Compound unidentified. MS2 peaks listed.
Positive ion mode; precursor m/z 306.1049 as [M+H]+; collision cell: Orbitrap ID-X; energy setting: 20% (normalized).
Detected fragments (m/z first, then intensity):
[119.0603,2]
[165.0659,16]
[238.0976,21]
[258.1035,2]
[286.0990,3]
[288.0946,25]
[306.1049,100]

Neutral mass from [M+H]+: 306.1049 - 1.0073 = 305.0976 Da.
My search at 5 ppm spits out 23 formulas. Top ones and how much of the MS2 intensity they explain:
C15H13F2N3O2 +0.1 ppm, 100%
C7H15ClF3N7O -0.8 ppm, 71%
C7H17F2N5O4S +2.3 ppm, 97%
Selected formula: C15H13F2N3O2 (error +0.1 ppm, RDBE 10).
Major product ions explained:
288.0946 C15H12F2N3O+, loss of water (H2O)
238.0976 C14H12N3O+, loss of CH2F2O
Each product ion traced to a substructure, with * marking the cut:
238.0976 *c1ccc(NC(=O)c2cc3c(nn2)CCC3)cc1
Structure: O=C(Nc1ccc(OC(F)F)cc1)c1cc2c(nn1)CCC2 (C15H13F2N3O2).
